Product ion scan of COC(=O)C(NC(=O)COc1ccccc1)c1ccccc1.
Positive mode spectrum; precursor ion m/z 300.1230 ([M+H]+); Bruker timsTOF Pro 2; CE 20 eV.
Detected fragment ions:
91.0552 [4], 106.0662 [7], 107.0511 [9], 118.0661 [27], 121.0657 [25], 149.0604 [36], 150.0925 [2], 195.0812 [3], 212.1077 [19], 240.1025 [100]
